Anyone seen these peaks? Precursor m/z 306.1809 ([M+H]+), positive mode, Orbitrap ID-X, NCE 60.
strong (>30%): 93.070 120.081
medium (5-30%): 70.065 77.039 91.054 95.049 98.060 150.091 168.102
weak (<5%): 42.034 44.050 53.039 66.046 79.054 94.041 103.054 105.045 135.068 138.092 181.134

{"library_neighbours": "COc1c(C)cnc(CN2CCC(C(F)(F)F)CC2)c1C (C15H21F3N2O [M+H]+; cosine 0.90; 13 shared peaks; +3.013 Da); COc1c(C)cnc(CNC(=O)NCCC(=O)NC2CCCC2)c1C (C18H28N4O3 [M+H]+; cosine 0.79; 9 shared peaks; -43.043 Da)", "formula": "C16H23N3O3", "precursor_ion": "C16H24N3O3+", "smiles": "COc1c(C)cnc(CN(C)C(=O)C2CC(=O)N(C)C2)c1C"}
